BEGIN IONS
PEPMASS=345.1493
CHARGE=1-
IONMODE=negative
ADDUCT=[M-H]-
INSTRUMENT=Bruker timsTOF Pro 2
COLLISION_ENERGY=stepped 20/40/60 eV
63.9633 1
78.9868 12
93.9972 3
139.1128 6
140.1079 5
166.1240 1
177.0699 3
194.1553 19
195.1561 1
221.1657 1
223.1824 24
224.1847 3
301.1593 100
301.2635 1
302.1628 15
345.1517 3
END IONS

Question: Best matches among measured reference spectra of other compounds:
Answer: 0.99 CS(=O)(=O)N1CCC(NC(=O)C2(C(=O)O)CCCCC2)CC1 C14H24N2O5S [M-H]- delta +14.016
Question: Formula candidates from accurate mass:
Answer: C21H24F2S (-0.3 ppm), C15H26N2O5S (+1.0 ppm), C16H27O6P (+5.9 ppm), C19H18N6O (+6.8 ppm); 64 CHNOPSFCl formulas within 10 ppm
Question: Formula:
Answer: C15H26N2O5S
Question: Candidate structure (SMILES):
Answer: C1CCCCCC1(C(=O)O)C(=O)NC1CCN(S(C)(=O)=O)CC1
